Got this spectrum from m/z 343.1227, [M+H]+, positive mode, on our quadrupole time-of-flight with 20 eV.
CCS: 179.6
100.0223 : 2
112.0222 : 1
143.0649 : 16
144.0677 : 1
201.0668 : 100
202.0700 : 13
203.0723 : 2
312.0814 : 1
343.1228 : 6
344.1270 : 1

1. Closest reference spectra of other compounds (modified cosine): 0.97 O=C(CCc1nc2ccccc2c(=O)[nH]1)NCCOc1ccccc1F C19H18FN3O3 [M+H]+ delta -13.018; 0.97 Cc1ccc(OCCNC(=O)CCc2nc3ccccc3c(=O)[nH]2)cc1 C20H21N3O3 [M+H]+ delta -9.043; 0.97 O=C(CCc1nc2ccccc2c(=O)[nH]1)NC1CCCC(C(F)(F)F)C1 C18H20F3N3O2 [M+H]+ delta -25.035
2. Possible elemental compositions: C10H18N10S2 (-0.9 ppm), C17H18N4O2S (+1.1 ppm), C12H21F6O2P (-8.5 ppm), C14H19ClF4N2O (+9.4 ppm); 77 CHNOPSFCl formulas within 10 ppm
3. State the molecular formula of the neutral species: C17H18N4O2S
4. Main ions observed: 201.0668 C11H9N2O2+, 143.0649 C6H11N2S+
5. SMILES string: c1[nH]nc(-c2ccc(OC)cc2)c1C(=O)N(C)Cc1nc(C)cs1
